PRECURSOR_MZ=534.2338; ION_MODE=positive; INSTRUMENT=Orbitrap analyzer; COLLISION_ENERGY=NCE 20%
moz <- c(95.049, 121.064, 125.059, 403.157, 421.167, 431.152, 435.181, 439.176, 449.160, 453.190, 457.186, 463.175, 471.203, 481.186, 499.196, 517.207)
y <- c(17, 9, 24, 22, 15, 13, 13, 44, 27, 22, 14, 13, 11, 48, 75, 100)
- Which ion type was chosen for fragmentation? [M+NH4]+
- Composition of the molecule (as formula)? C27H32O10
- Fragment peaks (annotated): 517.207 C27H33O10+, 499.196 C27H31O9+, 481.186 C27H29O8+
- What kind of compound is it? Eicosanoids
- Which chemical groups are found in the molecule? ester, lactone, ketone, alcohol, methoxy, furan, epoxide
- Annotation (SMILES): COC(=O)C(O)C1C2(C)CC3(O)C(C(=O)C2O)C24OC25CC(=O)OC(c2ccoc2)C5(C)CCC4C13C
